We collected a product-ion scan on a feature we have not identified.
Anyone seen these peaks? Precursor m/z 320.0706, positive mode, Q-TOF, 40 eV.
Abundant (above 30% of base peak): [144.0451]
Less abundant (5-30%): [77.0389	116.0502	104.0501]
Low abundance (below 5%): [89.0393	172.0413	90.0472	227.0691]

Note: [M+H]+ assumed; M = 320.0706 - 1.0073 = 319.0633 Da.
Of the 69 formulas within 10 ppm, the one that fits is C14H13N3O4S (+2.0 ppm, RDBE 10).
Annotated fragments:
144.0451 C9H6NO+, loss of C5H8N2O3S
116.0502 C8H6N+, loss of C6H8N2O4S
77.0389 C6H5+, loss of C8H9N3O4S; phenyl
Putative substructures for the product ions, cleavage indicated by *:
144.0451 *c1cc(-c2ccccc2)no1
77.0389 *c1ccccc1
Candidate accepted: CCS(=O)(=O)Cc1noc(-c2cc(-c3ccccc3)no2)n1, C14H13N3O4S.
